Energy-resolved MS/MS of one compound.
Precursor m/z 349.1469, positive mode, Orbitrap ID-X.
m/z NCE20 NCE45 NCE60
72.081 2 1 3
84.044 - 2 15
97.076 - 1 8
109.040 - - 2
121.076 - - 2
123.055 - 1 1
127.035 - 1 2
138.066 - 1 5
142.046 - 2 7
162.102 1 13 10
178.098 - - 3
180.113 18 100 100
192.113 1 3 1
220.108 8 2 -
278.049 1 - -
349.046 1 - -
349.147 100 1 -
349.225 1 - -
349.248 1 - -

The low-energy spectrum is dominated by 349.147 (C17H19F2N4O2+), the high-energy spectrum by 180.113 (C9H14N3O+).
1. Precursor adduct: [M+H]+
2. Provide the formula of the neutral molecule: C17H18F2N4O2
3. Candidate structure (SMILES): Cc1cc(OCC(=O)Nc2ccc(F)cc2F)nc(N2CCCC2)n1
